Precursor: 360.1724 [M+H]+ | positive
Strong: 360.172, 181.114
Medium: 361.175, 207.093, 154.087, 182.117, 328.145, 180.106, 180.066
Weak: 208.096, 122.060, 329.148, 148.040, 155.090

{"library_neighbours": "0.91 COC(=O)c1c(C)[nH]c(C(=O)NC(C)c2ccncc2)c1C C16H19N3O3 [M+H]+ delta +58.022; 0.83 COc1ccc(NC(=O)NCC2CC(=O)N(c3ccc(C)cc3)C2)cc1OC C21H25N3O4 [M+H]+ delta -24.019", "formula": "C19H22FN3O3", "precursor_ion": "C19H23FN3O3+", "fragments": "328.145 C18H19FN3O2+, 207.093 C11H12FN2O+, 181.114 C10H14FN2+, 180.106 C10H13FN2+, 180.066 C9H10NO3+, 154.087 C8H12NO2+", "smiles": "COC(=O)c1c(C)[nH]c(C(=O)Nc2cc(F)cc(N3CCCC3)c2)c1C", "instrument": "Bruker timsTOF Pro 2", "collision_energy": "20 eV", "ccs": "197.4"}
